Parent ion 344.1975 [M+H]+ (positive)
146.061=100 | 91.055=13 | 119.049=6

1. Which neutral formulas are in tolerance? C19H25N3O3 (+1.8 ppm), C17H27F2N3S (+2.5 ppm), C10H30N7O2PS (-5.0 ppm); 40 CHNOPSFCl formulas within 10 ppm
2. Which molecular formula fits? C19H25N3O3
3. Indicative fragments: 91.055 = benzyl/tropylium
4. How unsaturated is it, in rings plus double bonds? 9
5. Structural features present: amide; alcohol; methoxy; tertiary amine; nitrile; benzene ring; piperidine
6. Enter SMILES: N(C(=O)C(O)C1CCN(Cc2ccc(OC)c(C#N)c2)CC1)C1CC1
7. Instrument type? Bruker timsTOF Pro 2
8. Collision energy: 40 eV
9. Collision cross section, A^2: 182.9
